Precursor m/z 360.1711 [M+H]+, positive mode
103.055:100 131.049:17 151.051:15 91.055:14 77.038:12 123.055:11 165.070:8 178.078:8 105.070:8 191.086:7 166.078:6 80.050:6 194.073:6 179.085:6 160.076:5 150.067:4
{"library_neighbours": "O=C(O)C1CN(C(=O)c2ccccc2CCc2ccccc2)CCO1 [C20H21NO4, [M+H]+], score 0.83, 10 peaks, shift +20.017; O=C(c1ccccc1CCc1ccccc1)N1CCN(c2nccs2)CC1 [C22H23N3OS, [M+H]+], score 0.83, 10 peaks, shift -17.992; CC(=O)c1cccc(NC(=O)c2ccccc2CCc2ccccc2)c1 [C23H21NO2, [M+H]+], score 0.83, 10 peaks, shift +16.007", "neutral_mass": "359.1634", "candidate_formulas": "C22H21N3O2 (+1.2 ppm), C10H24F2N7O3P (-2.2 ppm), C13H29NO8S (+6.8 ppm); 66 CHNOPSFCl formulas within 10 ppm", "formula": "C22H21N3O2", "diagnostic_ions": "91.055 = benzyl/tropylium, 77.038 = phenyl", "rdbe": "14", "smiles": "O=C(c1ccccc1CCc1ccccc1)N1CCc2nc[nH]c(=O)c2C1", "instrument": "Bruker timsTOF Pro 2", "collision_energy": "60 eV", "ccs": "183.6"}
